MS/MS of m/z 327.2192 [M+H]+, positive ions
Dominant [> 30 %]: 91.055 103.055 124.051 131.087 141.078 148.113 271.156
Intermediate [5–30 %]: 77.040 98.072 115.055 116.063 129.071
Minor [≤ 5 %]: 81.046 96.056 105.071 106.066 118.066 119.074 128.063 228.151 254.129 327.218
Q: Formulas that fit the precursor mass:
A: C11H28ClFN8 (+3.0 ppm), C19H26N4O (+3.9 ppm), C15H32ClFN2O2 (-5.2 ppm), C13H31FN4O2S (-10.0 ppm); 19 CHNOPSFCl formulas within 10 ppm
Q: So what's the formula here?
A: C19H26N4O
Q: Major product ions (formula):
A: 271.156 C15H19N4O+; 141.078 C5H9N4O+; 124.051 C5H6N3O+
Q: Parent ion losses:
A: C4H8 (butene) to 271.156
Q: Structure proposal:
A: Cc1cc(NC(=O)NCC2(c3ccccc3)CC2)n(C(C)(C)C)n1
Q: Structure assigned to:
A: 1-(1-tert-butyl-3-methyl-1H-pyrazol-5-yl)-3-[(1-phenylcyclopropyl)methyl]urea
Q: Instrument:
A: Bruker timsTOF Pro 2
Q: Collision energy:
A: stepped 20/40/60 eV
Q: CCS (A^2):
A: 184.4
